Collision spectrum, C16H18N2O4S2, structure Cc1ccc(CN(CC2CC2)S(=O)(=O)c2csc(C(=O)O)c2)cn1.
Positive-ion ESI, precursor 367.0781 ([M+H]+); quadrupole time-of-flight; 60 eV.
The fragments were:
Ion at 77.039, int. 3 C6H5+ | Ion at 79.055, int. 3 | Ion at 92.050, int. 6 C6H6N+ | Ion at 93.058, int. 21 C6H7N+ | Ion at 94.065, int. 9 C6H8N+ | Ion at 106.066, int. 17 C7H8N+ | Ion at 107.073, int. 100 C7H9N+ | Ion at 120.081, int. 3 C8H10N+ | Ion at 121.077, int. 37 C7H9N2+ | Ion at 133.077, int. 11 C8H9N2+ | Ion at 135.092, int. 43 C8H11N2+ | Ion at 145.077, int. 4 C9H9N2+ | Ion at 158.095, int. 3 C11H12N+ | Ion at 160.099, int. 2 C10H12N2+ | Ion at 173.108, int. 4 C11H13N2+ | Ion at 175.123, int. 11 C11H15N2+
CCS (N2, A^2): 185.5
